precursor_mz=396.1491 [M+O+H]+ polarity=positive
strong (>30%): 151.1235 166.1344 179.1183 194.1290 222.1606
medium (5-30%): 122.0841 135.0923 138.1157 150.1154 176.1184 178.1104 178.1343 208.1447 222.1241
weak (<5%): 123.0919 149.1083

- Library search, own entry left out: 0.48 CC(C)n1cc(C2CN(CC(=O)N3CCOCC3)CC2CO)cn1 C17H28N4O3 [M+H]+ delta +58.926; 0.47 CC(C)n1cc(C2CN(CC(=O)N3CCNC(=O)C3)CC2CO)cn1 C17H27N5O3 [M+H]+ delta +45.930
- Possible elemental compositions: C19H23ClFN3O2 (+1.7 ppm), C17H19F6N3 (-3.7 ppm), C19H25NO5S (+4.1 ppm), C10H24F3N7OS2 (+8.8 ppm); 93 CHNOPSFCl formulas within 10 ppm
- Formula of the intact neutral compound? C19H23ClFN3O2
- Calculated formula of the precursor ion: C19H24ClFN3O3+
- Which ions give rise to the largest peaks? 222.1606 C12H20N3O+, 166.1344 C9H16N3+, 151.1235 C9H15N2+
- Functional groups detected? amide, benzene ring, imidazole, aryl fluoride, aryl chloride
- Any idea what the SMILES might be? CC(Oc1ccc(F)cc1Cl)C(=O)N1CCc2c(nc(C(C)C)n2C)C1
- Which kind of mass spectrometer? Bruker timsTOF Pro 2
- Which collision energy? 40 eV
- CCS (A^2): 188.8
